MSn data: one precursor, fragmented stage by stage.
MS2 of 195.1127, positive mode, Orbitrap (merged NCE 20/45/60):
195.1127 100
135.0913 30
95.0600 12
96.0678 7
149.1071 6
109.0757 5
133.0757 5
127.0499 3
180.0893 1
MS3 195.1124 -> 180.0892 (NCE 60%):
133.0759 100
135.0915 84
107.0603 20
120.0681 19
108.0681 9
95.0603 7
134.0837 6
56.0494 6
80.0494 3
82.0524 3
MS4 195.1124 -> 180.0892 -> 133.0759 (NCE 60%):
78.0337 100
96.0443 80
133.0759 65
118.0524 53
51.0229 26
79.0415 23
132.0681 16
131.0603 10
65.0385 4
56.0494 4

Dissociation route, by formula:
C10H15N2O2+ -(CH3)-> C9H12N2O2+ -(CH3O2)-> C8H9N2+
{"adduct": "[M+H]+", "formula": "C10H14N2O2", "smiles": "n1c(C)cn2c1C(C)CC(C(=O)O)C2"}
